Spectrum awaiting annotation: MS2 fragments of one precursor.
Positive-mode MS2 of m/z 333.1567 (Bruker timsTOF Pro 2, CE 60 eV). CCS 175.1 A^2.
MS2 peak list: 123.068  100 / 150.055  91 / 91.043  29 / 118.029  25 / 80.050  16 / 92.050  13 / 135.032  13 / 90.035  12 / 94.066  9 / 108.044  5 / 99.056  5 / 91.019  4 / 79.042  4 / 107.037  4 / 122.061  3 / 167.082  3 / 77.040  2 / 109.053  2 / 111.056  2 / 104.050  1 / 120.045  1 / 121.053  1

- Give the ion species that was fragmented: [M+H]+
- What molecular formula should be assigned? C16H20N4O4
- Which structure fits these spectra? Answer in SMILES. COc1cc(CC(=O)NC2COCC2Oc2cnn(C)c2)ccn1
